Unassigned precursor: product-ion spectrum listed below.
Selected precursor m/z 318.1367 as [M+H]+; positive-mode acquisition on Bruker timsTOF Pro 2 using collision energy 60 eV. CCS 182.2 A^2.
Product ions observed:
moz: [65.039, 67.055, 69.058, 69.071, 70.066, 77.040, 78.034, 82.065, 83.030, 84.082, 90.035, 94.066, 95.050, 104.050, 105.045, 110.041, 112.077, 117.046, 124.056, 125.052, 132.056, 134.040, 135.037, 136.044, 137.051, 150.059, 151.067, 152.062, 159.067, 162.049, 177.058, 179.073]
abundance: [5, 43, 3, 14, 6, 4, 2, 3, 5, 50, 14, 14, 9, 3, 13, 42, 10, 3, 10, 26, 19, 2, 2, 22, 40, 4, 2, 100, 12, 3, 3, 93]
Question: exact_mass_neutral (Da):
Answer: 317.1288
Question: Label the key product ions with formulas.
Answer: 179.073 C8H8FN4+, 84.082 C5H10N+, 67.055 C5H7+
Question: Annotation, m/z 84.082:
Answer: C5H10N+
Question: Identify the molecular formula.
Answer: C15H16FN5O2
Question: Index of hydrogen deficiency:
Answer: 10
Question: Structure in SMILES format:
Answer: O=C1CCCCC(C(=O)Nc2ccc(-c3nc[nH]n3)cc2F)N1
Question: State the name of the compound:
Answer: N-[2-fluoro-4-(1H-1,2,4-triazol-3-yl)phenyl]-7-oxoazepane-2-carboxamide
